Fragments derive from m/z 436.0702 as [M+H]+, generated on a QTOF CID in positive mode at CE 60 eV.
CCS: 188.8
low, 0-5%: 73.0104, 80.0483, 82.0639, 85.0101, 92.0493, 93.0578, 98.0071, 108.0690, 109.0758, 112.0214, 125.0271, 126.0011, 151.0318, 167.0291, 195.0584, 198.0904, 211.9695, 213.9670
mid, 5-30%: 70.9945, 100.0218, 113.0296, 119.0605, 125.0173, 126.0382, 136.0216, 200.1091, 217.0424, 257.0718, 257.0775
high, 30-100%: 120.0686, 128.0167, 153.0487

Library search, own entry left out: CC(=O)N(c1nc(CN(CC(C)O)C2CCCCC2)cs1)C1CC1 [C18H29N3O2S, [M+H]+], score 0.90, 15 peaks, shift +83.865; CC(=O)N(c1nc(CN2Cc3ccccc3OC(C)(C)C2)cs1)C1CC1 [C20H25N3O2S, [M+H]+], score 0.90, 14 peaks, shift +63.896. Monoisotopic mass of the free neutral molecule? 435.0616. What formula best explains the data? C19H22BrN3O2S. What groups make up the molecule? amide; aniline nitrogen; benzene ring; thiazole; aryl bromide. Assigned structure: CC(=O)N(c1nc(CN2CC(C)Oc3cc(C)c(Br)cc32)cs1)C1CC1.
